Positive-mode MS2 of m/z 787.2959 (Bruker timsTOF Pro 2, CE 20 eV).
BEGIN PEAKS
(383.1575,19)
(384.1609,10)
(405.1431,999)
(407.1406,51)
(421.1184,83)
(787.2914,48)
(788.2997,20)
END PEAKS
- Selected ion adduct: [2M+Na]+
- Monoisotopic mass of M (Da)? 382.1538
- Which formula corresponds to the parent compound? C16H25F3N2O3S
- Which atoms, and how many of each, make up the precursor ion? C32H50F6N4NaO6S2+
